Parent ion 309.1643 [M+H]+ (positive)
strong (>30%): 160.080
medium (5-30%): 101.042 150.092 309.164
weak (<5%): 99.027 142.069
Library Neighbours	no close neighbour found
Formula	C16H24N2O2S
Smiles	Cc1cccc(NC(=O)CC(C)NCC2(O)CCSC2)c1
Instrument	Bruker timsTOF Pro 2
Collision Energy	20 eV
Ccs	181.5
